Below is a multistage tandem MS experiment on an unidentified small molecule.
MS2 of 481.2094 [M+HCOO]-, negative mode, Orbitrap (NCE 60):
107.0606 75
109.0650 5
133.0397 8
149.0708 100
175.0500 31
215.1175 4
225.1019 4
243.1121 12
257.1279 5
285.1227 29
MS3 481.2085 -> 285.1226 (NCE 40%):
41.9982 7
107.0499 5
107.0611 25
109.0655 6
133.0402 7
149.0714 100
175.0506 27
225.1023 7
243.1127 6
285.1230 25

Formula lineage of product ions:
C25H29N4O6- -(C9H12N2O3)-> C16H17N2O3-
1. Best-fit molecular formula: C24H28N4O4
2. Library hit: N,N'-bis[3-(acetylamino)phenyl]cyclohexane-1,4-dicarboxamide
3. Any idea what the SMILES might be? CC(=O)Nc1cccc(NC(=O)C2CCC(C(=O)Nc3cccc(NC(C)=O)c3)CC2)c1
